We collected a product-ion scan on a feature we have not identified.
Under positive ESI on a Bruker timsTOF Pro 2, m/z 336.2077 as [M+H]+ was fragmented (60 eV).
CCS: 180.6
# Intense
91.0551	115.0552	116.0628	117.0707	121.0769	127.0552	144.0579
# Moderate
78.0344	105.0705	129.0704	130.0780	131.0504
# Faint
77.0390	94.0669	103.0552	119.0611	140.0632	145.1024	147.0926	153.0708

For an [M+H]+ ion, the uncharged species has mass 336.2077 - 1.0073 = 335.2004 Da.
Filtering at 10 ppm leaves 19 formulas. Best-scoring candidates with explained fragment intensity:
C18H26FN3O2 -1.4 ppm, 99%
C21H25N3O +2.0 ppm, 99%
C18H29N3OS -8.1 ppm, 99%
Equal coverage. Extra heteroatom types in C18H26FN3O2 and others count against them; C21H25N3O stands (+2.0 ppm, RDBE 11).
So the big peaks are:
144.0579 C8H6N3+, loss of C13H20O
127.0552 C10H7+, loss of C11H19N3O
121.0769 C7H9N2+, loss of C14H17NO
117.0707 C9H9+, loss of C12H17N3O
115.0552 C9H7+, loss of C12H19N3O
Interpreted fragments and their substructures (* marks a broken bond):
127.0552 *Cc1ccccc1C1CC1*
115.0552 *c1ccccc1C1CC1*
Identified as 1-[(1R,2R)-2-(2-ethylphenyl)cyclopropanecarbonyl]-4-(pyridin-2-yl)piperazine (C21H25N3O); SMILES: CCc1ccccc1C1CC1C(=O)N1CCN(c2ccccn2)CC1
